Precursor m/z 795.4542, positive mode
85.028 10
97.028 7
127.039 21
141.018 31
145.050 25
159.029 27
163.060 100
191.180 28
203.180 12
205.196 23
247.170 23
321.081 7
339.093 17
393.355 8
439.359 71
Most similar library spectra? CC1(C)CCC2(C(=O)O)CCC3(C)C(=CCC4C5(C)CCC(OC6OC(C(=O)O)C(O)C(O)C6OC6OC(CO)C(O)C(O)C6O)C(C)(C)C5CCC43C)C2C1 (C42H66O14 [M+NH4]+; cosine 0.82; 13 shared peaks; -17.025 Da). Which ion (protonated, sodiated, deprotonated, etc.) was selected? [M+H]+. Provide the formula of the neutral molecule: C42H66O14. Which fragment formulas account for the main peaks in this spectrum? 439.359 C30H47O2+, 247.170 C16H23O2+, 205.196 C15H25+, 191.180 C14H23+, 163.060 C6H11O5+, 159.029 C6H7O5+, 145.050 C6H9O4+, 141.018 C6H5O4+. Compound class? Lipids and lipid-like molecules > Prenol lipids > Terpene glycosides. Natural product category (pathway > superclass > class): Terpenoids > Triterpenoids > Oleanane triterpenoids. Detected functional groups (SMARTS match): carboxylic acid, alcohol, glycoside. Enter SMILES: CC1(C)CCC2(C(=O)O)CCC3(C)C(=CCC4C5(C)CCC(OC6OC(C(=O)O)C(O)C(OC7OC(CO)C(O)C(O)C7O)C6O)C(C)(C)C5CCC43C)C2C1. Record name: Calenduloside G. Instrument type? Orbitrap ID-X. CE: NCE 20.
